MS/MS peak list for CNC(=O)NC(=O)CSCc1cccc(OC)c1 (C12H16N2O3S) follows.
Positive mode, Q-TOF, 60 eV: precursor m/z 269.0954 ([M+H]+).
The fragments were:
strong (>30%): 77.039 [C6H5+] 78.047 [C6H6+] 91.055 [C7H7+] 121.065 [C8H9O+]
medium (5-30%): 106.042 [C7H6O+]
